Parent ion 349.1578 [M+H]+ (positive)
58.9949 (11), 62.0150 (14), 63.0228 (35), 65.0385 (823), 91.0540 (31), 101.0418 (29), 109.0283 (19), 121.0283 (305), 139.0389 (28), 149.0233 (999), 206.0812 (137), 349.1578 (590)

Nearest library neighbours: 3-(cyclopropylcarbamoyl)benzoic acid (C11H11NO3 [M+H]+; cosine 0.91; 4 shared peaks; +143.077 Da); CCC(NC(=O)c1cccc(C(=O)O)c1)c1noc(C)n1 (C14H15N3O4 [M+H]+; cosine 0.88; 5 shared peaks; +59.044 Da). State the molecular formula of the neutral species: C18H24N2O3S. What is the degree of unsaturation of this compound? 8. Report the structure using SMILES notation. O=C(c1ccc2c(c1)OCO2)N1CCCN(C2CCSCC2)CC1. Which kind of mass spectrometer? Orbitrap ID-X, MSn scans merged into one pseudo-MS2. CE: stepped or merged NCE 20/40/45/60.
